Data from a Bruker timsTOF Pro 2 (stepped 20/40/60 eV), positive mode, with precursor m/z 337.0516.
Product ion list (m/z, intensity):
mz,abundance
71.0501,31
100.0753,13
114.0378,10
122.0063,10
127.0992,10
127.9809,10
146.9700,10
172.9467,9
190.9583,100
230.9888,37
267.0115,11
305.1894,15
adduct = [M+H]+
formula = C11H16N2O6S2
smiles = CC(COC1CCOC1)NS(=O)(=O)c1csnc1C(=O)O
